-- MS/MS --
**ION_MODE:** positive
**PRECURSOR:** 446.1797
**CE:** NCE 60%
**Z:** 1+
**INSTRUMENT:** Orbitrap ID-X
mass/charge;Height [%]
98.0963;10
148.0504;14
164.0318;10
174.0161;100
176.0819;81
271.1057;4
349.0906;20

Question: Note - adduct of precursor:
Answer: [M+H]+
Question: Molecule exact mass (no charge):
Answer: 445.1726
Question: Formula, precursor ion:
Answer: C22H23F3N5O2+
Question: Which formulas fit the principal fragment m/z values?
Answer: 271.1057 C13H14F3N2O+; 176.0819 C9H10N3O+; 174.0161 C7H3F3NO+; 148.0504 C7H6N3O+; 98.0963 C6H12N+
Question: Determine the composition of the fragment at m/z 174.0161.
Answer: C7H3F3NO+
Question: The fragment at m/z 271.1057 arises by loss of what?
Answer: C9H9N3O
Question: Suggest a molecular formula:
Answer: C22H22F3N5O2
Question: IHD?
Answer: 13
Question: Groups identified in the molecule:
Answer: amide; pyridine; piperidine; imidazole; trifluoromethyl
Question: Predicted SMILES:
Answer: c1cc(C(=O)N2CCC(COc3ccc4nc(C5CC5)cn4n3)CC2)cnc1C(F)(F)F
